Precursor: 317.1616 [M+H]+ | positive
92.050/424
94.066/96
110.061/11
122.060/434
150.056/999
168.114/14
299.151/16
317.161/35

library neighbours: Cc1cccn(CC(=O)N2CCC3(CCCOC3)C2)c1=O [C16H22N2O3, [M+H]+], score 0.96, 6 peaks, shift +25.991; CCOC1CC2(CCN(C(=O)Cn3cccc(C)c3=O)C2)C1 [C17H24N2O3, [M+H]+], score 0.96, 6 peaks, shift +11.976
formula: C16H20N4O3
smiles: Cc1cccn(CC(=O)NC2CCOC2c2ccnn2C)c1=O
instrument: Bruker timsTOF Pro 2
collision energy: stepped 20/40/60 eV
ccs: 171.6
